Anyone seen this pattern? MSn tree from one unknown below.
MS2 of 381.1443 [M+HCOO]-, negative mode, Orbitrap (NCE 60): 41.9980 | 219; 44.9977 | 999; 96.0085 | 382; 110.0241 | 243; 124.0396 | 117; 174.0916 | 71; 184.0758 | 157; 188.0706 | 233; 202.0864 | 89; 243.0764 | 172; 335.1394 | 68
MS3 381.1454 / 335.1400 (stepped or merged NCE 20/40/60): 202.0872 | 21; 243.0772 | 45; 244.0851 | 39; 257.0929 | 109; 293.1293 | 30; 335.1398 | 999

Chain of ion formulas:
C21H21N2O5-, minus CH2O2 gives C20H19N2O3-
FORMULA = C20H20N2O3
SMILES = Cc1cccc(NC(=O)CN2C(=O)C3C4C=CC(C5CC45)C3C2=O)c1
